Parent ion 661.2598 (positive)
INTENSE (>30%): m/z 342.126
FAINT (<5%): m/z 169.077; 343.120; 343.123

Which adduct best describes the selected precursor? [2M+Na]+
Molecular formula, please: C16H21N3O2S
Top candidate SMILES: Cc1noc(C)c1CCC(=O)Nc1nc2c(s1)CC(C)CC2
MS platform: Bruker timsTOF Pro 2
Which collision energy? 20/40/60 eV combined
CCS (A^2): 247.8
